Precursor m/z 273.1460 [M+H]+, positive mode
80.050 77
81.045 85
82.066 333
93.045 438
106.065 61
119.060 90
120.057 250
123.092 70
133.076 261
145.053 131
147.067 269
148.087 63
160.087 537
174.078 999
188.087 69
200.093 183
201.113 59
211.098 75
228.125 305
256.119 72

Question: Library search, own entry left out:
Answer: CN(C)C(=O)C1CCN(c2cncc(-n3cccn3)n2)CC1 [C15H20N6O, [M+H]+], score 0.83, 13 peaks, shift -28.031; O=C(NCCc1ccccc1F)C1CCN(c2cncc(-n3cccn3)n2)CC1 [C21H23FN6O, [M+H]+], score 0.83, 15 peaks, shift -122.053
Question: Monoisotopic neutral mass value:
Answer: 272.1386
Question: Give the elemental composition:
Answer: C13H16N6O
Question: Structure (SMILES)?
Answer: NC(=O)C1CCN(c2cncc(-n3cccn3)n2)CC1
Question: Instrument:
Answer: Bruker timsTOF Pro 2
Question: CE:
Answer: 40 eV
Question: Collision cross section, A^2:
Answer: 164.4
